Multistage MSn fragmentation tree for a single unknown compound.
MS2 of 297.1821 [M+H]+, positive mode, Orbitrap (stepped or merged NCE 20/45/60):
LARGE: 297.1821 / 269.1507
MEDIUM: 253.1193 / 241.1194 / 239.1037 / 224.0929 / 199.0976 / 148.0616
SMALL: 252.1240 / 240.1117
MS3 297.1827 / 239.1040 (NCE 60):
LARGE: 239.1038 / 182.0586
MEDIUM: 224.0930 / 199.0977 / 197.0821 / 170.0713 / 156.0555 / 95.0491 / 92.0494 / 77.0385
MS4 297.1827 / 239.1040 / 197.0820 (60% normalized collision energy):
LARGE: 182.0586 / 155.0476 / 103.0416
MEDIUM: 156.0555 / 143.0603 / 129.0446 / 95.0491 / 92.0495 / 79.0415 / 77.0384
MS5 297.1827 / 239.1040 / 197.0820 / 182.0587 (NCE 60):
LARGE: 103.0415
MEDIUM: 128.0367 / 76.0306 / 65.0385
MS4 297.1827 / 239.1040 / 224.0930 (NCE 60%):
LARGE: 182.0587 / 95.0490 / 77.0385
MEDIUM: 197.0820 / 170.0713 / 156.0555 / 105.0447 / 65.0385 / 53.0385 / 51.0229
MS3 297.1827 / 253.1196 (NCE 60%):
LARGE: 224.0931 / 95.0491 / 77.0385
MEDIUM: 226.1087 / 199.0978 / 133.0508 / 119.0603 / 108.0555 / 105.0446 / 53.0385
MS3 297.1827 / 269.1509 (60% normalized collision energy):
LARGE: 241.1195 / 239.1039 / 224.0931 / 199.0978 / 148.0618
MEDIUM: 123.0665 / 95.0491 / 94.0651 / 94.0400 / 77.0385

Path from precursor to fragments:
C16H21N6+, minus C4H10 gives C12H11N6+, minus CH2N2 gives C11H9N4+, minus CH3 gives C10H6N4+
C16H21N6+, minus C4H10 gives C12H11N6+, minus HN gives C12H10N5+
C16H21N6+, minus C3H8 gives C13H13N6+
C16H21N6+, minus C2H4 gives C14H17N6+
Question: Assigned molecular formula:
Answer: C16H20N6
Question: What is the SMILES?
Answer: CCN(CC)c1nc(Nc2ccccc2)c2cnn(C)c2n1
